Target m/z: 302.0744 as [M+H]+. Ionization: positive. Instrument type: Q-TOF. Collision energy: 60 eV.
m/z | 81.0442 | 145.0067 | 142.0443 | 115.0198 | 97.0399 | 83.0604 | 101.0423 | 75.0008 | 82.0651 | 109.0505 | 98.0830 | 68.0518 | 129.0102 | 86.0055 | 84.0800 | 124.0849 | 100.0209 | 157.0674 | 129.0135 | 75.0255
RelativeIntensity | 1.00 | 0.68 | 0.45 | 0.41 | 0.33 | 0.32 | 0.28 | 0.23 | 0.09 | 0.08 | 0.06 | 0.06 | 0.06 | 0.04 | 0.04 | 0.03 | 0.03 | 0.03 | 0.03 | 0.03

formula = C10H15N5O2S2
fragments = 145.0067 C4H5N2O2S+, 142.0443 C5H8N3S+, 129.0102 C4H5N2OS+, 83.0604 C4H7N2+, 81.0442 C4H5N2+
smiles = Cn1cc(S(=O)(=O)Nc2nnc(C(C)(C)C)s2)cn1
